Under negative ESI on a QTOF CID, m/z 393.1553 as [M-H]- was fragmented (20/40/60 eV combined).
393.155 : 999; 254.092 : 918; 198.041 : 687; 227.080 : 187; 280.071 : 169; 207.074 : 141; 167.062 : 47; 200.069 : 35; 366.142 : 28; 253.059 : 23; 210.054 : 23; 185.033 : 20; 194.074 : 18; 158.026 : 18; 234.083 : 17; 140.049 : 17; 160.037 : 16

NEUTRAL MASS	394.1617
FORMULA	C19H21F3N4O2
PRECURSOR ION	C19H20F3N4O2-
RDBE	10
GROUPS	urea; benzene ring; pyrazole; trifluoromethyl
SMILES	CCc1c(NC(=O)NCC23CC(CO2)C3)cnn1-c1cccc(C(F)(F)F)c1
